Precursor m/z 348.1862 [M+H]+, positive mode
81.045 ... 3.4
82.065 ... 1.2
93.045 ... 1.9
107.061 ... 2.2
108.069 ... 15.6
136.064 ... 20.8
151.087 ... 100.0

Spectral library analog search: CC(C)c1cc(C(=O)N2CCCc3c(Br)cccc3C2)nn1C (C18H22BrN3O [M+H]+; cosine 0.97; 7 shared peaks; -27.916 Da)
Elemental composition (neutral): C17H25N5OS
What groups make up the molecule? amide; pyrazole
Proposed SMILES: CC(C)c1cc(C(=O)Nc2nnc(CC3CCCCC3)s2)nn1C
What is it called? N-[5-(cyclohexylmethyl)-1,3,4-thiadiazol-2-yl]-1-methyl-5-(propan-2-yl)-1H-pyrazole-3-carboxamide
Instrument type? Bruker timsTOF Pro 2
Which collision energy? 60 eV
Collision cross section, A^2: 194.3
